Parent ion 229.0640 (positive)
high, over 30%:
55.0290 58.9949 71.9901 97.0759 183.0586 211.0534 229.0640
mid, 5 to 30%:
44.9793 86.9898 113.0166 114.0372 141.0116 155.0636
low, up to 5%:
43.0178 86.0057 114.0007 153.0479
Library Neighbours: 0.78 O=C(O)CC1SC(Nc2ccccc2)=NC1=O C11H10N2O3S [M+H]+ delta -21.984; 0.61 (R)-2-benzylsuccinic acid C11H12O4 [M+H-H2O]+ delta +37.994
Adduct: [M+H]+
Formula: C9H12N2O3S
Fragments: 211.0534 C9H11N2O2S+; 183.0586 C8H11N2OS+; 155.0636 C7H11N2S+; 114.0372 C5H8NS+; 97.0759 C5H9N2+; 71.9901 C2H2NS+; 58.9949 C2H3S+; 55.0290 C2H3N2+
Smiles: O=C(O)CC1SC(N2CCCC2)=NC1=O
Instrument: Orbitrap ID-X, MSn scans merged into one pseudo-MS2
Collision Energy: stepped or merged NCE 20/30/40/60
